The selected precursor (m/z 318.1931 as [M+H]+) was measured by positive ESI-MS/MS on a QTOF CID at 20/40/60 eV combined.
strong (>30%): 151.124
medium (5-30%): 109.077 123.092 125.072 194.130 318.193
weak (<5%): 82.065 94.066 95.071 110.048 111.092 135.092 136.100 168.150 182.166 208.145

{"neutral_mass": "317.1852", "precursor_ion": "C16H24N5O2+", "fragments": "194.130 C10H16N3O+; 151.124 C9H15N2+; 123.092 C7H11N2+", "formula": "C16H23N5O2", "rdbe": "8", "groups": "methoxy, urea, pyridine, pyrazole", "smiles": "COc1ncccc1NC(=O)NC(C)Cc1c(C)nn(C)c1C", "name": "1-(2-methoxypyridin-3-yl)-3-[1-(1,3,5-trimethyl-1H-pyrazol-4-yl)propan-2-yl]urea"}
